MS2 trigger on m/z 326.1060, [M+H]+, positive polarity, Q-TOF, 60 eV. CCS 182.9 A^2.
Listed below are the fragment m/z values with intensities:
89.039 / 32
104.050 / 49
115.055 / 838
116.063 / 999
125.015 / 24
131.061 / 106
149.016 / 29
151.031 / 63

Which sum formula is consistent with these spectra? C18H16ClN3O. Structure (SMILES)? O=C(NCc1nc2ccccc2[nH]1)C1(c2ccc(Cl)cc2)CC1.
